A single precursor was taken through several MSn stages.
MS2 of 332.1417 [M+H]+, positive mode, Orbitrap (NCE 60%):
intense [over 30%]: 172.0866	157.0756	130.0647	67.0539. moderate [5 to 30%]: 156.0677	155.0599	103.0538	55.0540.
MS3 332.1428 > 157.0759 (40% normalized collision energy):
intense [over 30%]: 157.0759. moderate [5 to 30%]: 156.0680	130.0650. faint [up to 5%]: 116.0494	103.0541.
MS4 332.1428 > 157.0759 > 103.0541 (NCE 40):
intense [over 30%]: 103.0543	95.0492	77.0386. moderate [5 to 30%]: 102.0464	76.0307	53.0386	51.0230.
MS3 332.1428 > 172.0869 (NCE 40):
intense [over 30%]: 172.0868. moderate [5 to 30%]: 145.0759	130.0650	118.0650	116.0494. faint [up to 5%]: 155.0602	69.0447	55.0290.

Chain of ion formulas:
C17H22N3O2S+ -(C7H13NO2S)-> C10H9N2+ -(C2H2N2)-> C8H7+
C17H22N3O2S+ -(C7H12O2S)-> C10H10N3+
Elemental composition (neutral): C17H21N3O2S
Predicted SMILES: O=S(=O)(CC1CC2(CC2)C1)NCc1ccccc1-n1ccnc1
